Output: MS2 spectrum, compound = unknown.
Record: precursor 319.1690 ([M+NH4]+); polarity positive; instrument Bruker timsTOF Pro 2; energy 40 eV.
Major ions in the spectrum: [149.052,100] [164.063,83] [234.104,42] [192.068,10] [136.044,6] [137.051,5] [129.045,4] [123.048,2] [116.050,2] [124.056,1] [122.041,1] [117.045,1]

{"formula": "C14H23NO4S", "smiles": "CC1=C(C)CN(S(=O)(=O)CC2CC3COCC3O2)CC1", "name": "rac-1-{[(2R,3aR,6aS)-hexahydrofuro[2,3-c]furan-2-yl]methanesulfonyl}-4,5-dimethyl-1,2,3,6-tetrahydropyridine"}
